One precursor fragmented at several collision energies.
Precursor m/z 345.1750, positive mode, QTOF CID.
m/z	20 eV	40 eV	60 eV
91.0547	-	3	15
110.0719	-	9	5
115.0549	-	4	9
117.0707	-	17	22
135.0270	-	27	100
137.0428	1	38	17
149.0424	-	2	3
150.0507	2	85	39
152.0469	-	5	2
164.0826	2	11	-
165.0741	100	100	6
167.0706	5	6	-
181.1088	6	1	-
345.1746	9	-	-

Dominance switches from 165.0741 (C10H13S+) to 135.0270 (C8H7S+) across the collision energy range.
ADDUCT	[M+H]+
FRAGMENTS	165.0741 C10H13S+, 135.0270 C8H7S+, 117.0707 C9H9+, 91.0547 C7H7+
FORMULA	C18H24N4OS
SMILES	CSc1ccccc1CC(C)NC1CCN(c2cnn(C)c2)C1=O
